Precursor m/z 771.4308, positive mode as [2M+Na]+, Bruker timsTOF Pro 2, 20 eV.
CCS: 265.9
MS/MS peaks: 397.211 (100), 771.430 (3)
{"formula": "C21H30N2O4", "fragments": "397.211 C21H30N2NaO4+"}
